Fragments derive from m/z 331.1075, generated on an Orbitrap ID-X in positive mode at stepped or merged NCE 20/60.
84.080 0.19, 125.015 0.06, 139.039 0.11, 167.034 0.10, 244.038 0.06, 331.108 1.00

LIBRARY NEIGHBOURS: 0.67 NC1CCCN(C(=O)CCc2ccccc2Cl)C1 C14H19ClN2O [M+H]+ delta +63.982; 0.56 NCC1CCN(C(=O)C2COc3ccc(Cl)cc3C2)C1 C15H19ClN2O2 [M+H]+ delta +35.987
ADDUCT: [M+H]+
NEUTRAL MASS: 330.0996
CANDIDATE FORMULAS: C12H18N4O5S (+1.3 ppm), C15H15ClN6O (+1.9 ppm), C15H23ClN2S2 (+3.3 ppm); 40 CHNOPSFCl formulas within 5 ppm
FORMULA: C15H15ClN6O
FRAGMENTS: 125.015 C7H6Cl+, 84.080 C5H10N+
DIAGNOSTIC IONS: 125.015 = chlorobenzyl; 84.080 = tetrahydropyridinium (piperidine type)
SMILES: Clc1cccc(Nc2nc3nonc3nc2N2CCCCC2)c1
